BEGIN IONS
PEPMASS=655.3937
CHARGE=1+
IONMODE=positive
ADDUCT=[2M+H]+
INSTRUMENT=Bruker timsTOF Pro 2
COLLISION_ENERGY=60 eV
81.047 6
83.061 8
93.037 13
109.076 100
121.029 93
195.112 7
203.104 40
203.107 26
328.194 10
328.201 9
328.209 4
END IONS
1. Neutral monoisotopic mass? 327.1947
2. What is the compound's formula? C19H25N3O2
3. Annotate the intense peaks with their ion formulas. 328.201 C19H26N3O2+, 203.107 C13H15O2+, 121.029 C7H5O2+, 109.076 C6H9N2+, 83.061 C4H7N2+
4. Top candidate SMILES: CC(NC(=O)c1ccc(OC2CCCCC2)cc1)c1nccn1C
5. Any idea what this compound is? 4-(cyclohexyloxy)-N-[1-(1-methyl-1H-imidazol-2-yl)ethyl]benzamide
